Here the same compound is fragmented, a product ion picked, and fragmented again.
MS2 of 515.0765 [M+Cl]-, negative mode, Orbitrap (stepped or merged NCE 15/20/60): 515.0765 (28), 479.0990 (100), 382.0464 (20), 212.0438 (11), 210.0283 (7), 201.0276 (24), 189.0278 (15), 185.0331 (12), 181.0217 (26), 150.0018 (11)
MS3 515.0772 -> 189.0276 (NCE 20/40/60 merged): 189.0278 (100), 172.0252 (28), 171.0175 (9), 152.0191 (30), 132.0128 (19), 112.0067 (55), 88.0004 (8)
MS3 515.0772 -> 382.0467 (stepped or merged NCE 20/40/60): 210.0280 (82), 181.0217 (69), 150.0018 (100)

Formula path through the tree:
C21H19ClF3N4O4S- -(C14H15ClN2O3S)-> C7H4F3N2O-
{"formula": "C21H19F3N4O4S", "smiles": "c1(C(=O)NCCNc2ccc(C(F)(F)F)cc2[N+](=O)[O-])ccccc1SCc1cc(C)no1"}
